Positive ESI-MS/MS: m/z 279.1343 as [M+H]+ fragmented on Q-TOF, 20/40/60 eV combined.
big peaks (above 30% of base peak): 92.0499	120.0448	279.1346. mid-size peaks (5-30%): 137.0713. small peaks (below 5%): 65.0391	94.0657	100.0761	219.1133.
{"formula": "C14H18N2O4", "precursor_ion": "C14H19N2O4+", "smiles": "Cc1ccncc1C(=O)NC1(CC(=O)O)CCOCC1", "name": "2-[4-(4-methylpyridine-3-amido)oxan-4-yl]acetic acid"}
